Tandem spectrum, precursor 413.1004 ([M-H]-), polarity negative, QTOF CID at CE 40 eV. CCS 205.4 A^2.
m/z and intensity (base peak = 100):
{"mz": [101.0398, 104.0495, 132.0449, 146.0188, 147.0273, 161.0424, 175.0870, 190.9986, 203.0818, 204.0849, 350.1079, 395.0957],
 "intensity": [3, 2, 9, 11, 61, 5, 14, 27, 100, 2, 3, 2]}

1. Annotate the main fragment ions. 203.0818 C11H11N2O2-; 190.9986 C10H7S2-; 175.0870 C10H11N2O-; 147.0273 C9H7S-; 146.0188 C9H6S-; 132.0449 C8H6NO-
2. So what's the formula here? C21H22N2O3S2
3. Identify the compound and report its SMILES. CCNC(=O)c1cccc(CNC(=O)c2sc3ccccc3c2CS(C)=O)c1
